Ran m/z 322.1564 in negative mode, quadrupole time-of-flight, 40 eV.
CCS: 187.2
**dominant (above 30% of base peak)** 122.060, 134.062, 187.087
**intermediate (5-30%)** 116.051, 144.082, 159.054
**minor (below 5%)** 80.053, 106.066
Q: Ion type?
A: [M-H]-
Q: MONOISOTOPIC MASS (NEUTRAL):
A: 323.1634
Q: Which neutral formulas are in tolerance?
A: C19H21N3O2 (+0.9 ppm), C13H27Cl2N5 (-2.1 ppm), C11H25N5O4S (+2.9 ppm); 29 CHNOPSFCl formulas within 10 ppm
Q: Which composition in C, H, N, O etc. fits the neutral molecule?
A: C19H21N3O2
Q: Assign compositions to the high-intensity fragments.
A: 187.087 C11H11N2O-; 134.062 C8H8NO-; 122.060 C7H8NO-
Q: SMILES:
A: CCn1cc(C(=O)NCc2c(C)cc(C)[nH]c2=O)c2ccccc21
Q: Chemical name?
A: N-[(4,6-dimethyl-2-oxo-1,2-dihydropyridin-3-yl)methyl]-1-ethyl-1H-indole-3-carboxamide
